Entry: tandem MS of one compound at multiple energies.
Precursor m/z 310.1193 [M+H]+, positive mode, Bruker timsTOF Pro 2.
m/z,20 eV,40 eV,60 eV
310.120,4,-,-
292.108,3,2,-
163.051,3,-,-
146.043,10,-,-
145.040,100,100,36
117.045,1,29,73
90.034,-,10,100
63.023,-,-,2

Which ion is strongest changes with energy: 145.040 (C8H5N2O+) at the low end, 90.034 (C6H4N+) at the high end.
Q: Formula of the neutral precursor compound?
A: C17H15N3O3
Q: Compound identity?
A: 3-[4-(1H-indazole-7-amido)phenyl]propanoic acid
Q: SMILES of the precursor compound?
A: O=C(O)CCc1ccc(NC(=O)c2cccc3cn[nH]c23)cc1
